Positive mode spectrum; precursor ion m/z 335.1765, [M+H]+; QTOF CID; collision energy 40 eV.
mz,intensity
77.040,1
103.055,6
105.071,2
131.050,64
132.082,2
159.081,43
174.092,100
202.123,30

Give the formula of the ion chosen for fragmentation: C21H23N2O2+
Fragment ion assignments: 202.123 C13H16NO+; 174.092 C11H12NO+; 159.081 C11H11O+; 131.050 C9H7O+; 103.055 C8H7+
Loss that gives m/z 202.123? C8H7NO
What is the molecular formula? C21H22N2O2
Anyone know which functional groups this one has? amide; lactam; benzene ring; piperazine
Candidate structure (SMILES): O=C1NCCN(C(=O)c2ccc(C3CCC3)cc2)C1c1ccccc1
